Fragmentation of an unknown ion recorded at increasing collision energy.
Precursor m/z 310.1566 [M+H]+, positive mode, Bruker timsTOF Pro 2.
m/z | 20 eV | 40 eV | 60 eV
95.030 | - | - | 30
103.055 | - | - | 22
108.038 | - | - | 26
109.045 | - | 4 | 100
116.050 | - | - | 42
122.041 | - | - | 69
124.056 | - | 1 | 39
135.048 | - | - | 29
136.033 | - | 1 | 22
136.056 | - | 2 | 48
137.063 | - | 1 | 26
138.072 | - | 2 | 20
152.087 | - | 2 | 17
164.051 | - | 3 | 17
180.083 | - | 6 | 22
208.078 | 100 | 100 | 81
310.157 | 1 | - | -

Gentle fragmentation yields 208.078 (C11H11FNO2+) as the main ion, while stronger fragmentation makes 109.045 (C7H6F+) the main ion.
1. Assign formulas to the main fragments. 208.078 C11H11FNO2+, 180.083 C10H11FNO+, 164.051 C9H7FNO+, 152.087 C9H11FN+, 138.072 C8H9FN+, 137.063 C8H8FN+, 136.056 C8H7FN+, 135.048 C8H6FN+
2. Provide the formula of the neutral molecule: C15H20FN3O3
3. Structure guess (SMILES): CC(=O)NCCNC(=O)c1ccc(N2CCOCC2)c(F)c1
